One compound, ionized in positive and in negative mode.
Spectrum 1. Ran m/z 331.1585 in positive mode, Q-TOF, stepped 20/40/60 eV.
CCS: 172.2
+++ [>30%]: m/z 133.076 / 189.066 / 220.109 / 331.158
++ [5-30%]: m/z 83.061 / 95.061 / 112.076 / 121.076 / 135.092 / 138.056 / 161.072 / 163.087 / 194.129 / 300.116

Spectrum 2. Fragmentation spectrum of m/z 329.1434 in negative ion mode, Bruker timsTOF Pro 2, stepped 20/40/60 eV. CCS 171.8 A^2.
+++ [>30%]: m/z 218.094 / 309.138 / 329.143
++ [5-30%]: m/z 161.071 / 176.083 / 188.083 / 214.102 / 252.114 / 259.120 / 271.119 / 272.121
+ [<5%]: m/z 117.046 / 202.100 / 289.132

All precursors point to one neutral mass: 330.1512 from 331.1585 as [M+H]+, 330.1507 from 329.1434 as [M-H]-.
{"formula": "C14H20F2N4O3", "fragments": "from the [M+H]+ precursor, 300.116 C13H16F2N3O3+; 220.109 C11H14N3O2+; 189.066 C10H9N2O2+; 163.087 C9H11N2O+; 133.076 C8H9N2+", "smiles": "CN1C(=O)CCC(C(=O)NCC(F)(F)CO)C1c1nccn1C"}
